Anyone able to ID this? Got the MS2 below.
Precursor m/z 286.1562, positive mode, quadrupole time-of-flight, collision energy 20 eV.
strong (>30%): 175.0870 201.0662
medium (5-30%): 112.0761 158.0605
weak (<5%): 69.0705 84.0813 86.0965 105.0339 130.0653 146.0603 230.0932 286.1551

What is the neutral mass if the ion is [M+H]+? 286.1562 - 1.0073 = 285.1489 Da.
22 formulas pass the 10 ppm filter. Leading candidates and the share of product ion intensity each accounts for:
C7H21FN7O2P +3.8 ppm, 99%
C16H19N3O2 +4.2 ppm, 100%
C11H20ClN7 +7.2 ppm, 92%
C9H16FN9O +9.6 ppm, 71%
C16H19N3O2 accounts for the largest share of fragment intensity and is selected (+4.2 ppm, RDBE 9).
Annotated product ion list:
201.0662 C11H9N2O2+, loss of C5H11N
175.0870 C10H11N2O+, loss of C6H9NO
158.0605 C10H8NO+, loss of C6H12N2O
112.0761 C6H10NO+, loss of C10H10N2O
Substructure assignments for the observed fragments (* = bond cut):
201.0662 *C(=O)NCc1cc(-c2ccccc2)on1
175.0870 *NCc1cc(-c2ccccc2)on1
158.0605 *Cc1cc(-c2ccccc2)on1
112.0761 *C(=O)N1CCC1CC
The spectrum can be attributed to 2-ethyl-N-[(5-phenyl-1,2-oxazol-3-yl)methyl]azetidine-1-carboxamide, C16H19N3O2, CCC1CCN1C(=O)NCc1cc(-c2ccccc2)on1.
Configuration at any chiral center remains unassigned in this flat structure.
